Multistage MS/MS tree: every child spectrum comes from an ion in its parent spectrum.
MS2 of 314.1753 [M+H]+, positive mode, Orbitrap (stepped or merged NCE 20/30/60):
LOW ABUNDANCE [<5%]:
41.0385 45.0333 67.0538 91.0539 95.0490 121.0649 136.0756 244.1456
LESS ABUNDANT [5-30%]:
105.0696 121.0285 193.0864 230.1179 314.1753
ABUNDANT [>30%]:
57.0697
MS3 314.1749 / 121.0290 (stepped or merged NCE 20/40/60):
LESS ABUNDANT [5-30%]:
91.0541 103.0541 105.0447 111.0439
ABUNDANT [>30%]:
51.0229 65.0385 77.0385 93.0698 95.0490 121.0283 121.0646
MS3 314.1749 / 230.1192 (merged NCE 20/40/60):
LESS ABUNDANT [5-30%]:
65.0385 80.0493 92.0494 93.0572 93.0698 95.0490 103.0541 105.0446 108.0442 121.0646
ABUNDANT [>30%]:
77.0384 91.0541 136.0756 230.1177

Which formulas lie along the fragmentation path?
C19H24NO3+, minus C12H19NO gives C7H5O2+
C19H24NO3+, minus C5H8O gives C14H16NO2+
{"formula": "C19H23NO3", "smiles": "c1(OCCOc2ccccc2)ccccc1NC(=O)C(C)(C)C"}
